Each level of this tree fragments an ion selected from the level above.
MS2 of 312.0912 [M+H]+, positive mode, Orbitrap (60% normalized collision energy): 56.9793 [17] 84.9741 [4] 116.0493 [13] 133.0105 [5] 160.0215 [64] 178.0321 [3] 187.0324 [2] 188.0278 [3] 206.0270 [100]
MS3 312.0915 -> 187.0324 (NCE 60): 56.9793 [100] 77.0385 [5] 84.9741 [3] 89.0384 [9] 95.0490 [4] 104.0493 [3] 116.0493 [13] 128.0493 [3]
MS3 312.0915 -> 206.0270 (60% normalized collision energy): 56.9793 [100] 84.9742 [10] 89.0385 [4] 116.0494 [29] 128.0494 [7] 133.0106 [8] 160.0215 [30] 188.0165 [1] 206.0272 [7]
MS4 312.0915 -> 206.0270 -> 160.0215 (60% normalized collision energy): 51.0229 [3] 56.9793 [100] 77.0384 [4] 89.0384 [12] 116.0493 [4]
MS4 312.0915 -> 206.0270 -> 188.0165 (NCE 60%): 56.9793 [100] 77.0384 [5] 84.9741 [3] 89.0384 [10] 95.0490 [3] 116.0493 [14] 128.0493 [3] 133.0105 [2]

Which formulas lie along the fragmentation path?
C15H14N5OS+ -(C5H7N3O)-> C10H7N2S+
C15H14N5OS+ -(C7H8N)-> C8H6N4OS+ -(H2O)-> C8H4N4S+
formula: C15H13N5OS
smiles: O=C(c1csc(-c2ccccc2)n1)N1CC(n2nccn2)C1
